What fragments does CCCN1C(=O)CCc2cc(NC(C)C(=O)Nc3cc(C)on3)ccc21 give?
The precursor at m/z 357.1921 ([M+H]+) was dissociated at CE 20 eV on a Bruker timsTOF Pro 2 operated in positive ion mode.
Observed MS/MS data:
strong, over 30%: 231.1499 [C14H19N2O+]	204.1263 [C12H16N2O+]
medium, 5 to 30%: 357.1929 [C19H25N4O3+]	259.1448 [C15H19N2O2+]	99.0557 [C4H7N2O+]
